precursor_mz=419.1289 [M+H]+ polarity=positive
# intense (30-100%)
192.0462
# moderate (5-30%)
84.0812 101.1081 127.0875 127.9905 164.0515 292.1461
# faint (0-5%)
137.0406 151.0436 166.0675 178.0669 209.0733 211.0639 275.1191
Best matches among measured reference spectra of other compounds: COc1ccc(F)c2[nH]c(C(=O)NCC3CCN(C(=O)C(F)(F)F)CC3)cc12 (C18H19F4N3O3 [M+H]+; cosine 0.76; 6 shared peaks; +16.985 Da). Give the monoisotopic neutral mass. 418.1208. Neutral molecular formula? C20H20ClFN4O3. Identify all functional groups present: amide, methoxy, benzene ring, indole, piperidine, aryl fluoride, aryl chloride. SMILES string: COc1ccc(F)c2[nH]c(C(=O)NC3CCN(C(=O)c4cc(Cl)c[nH]4)CC3)cc12. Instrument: Bruker timsTOF Pro 2. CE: 40 eV. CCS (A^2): 201.7.
